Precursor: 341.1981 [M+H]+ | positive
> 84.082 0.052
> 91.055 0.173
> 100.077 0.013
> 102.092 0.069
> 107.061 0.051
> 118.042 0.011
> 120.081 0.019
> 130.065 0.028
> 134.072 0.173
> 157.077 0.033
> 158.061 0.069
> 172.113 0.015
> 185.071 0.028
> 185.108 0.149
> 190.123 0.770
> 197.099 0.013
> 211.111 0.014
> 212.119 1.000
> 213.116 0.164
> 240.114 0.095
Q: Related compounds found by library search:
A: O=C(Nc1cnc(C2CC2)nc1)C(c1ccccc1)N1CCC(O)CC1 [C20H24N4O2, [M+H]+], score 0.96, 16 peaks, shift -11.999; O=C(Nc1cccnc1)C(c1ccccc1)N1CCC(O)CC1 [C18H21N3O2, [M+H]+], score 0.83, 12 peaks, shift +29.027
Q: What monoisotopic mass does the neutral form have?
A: 340.1899
Q: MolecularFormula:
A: C19H24N4O2
Q: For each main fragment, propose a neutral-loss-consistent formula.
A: 213.116 C12H13N4+; 212.119 C13H14N3+; 190.123 C12H16NO+; 134.072 C7H8N3+; 91.055 C7H7+
Q: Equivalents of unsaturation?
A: 10
Q: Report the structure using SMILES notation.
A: CCc1ncc(NC(=O)C(c2ccccc2)N2CCC(O)CC2)cn1
Q: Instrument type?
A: Bruker timsTOF Pro 2
Q: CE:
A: 40 eV
Q: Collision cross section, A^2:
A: 191.9
